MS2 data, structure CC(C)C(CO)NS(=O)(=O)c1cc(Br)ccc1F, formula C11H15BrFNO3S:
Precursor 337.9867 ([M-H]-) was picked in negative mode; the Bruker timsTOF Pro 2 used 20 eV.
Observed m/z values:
pk 78.9179 5
pk 170.9464 3
pk 185.9319 23
pk 188.9364 5
pk 218.9120 19
pk 218.9175 4
pk 233.8987 12
pk 274.9259 9
pk 317.9810 100
pk 337.9874 30
